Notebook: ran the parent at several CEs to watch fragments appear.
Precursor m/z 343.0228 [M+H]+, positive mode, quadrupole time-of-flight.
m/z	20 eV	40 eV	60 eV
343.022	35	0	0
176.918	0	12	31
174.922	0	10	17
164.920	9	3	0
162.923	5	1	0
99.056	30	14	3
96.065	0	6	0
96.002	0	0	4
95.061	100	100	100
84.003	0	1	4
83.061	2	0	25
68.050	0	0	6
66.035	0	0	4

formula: C12H15BrN4OS
name: 1-[(4-bromothiophen-2-yl)methyl]-3-methyl-3-[(1-methyl-1H-pyrazol-4-yl)methyl]urea
smiles: CN(Cc1cnn(C)c1)C(=O)NCc1cc(Br)cs1
